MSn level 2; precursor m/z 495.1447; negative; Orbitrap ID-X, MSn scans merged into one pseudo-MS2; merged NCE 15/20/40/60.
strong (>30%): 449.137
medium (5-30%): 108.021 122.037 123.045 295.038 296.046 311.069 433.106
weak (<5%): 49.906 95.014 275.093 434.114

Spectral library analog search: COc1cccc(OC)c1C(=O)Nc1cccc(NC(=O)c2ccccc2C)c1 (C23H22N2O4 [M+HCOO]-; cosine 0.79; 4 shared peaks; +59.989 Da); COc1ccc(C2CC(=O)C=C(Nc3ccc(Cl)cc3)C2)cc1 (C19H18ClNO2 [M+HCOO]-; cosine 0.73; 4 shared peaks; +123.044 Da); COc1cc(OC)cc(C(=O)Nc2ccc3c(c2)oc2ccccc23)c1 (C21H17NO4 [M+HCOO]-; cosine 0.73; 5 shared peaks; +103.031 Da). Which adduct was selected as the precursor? [M+HCOO]-. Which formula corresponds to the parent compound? C24H23ClN4O3. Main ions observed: 449.137 C24H22ClN4O3-; 433.106 C23H18ClN4O3-; 123.045 C7H7O2-. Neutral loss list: CH2O2 (formic acid from the adduct) to 449.137. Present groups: amide; methoxy; aniline nitrogen; benzene ring; imidazole; aryl chloride. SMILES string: COc1cc(OC)cc(C(=O)Nc2ccc(Cl)c(-c3nc4ccc(N(C)C)cc4[nH]3)c2)c1. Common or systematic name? HhAntag.
